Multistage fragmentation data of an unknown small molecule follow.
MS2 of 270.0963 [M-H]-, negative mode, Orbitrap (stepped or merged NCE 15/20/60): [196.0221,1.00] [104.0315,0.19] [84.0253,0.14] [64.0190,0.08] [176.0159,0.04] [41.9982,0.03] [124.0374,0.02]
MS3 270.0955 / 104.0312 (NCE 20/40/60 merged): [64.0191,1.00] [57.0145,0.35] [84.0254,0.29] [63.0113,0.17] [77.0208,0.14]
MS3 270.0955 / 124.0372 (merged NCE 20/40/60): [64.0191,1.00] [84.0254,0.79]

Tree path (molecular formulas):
C10H15F3NO4-, minus C6H11FO4 gives C4H4F2N-
C10H15F3NO4-, minus C6H10O4 gives C4H5F3N-
What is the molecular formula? C10H16F3NO4
Resolved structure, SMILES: CC(C)(C)OC(=O)NC(CCC(F)(F)F)C(=O)O
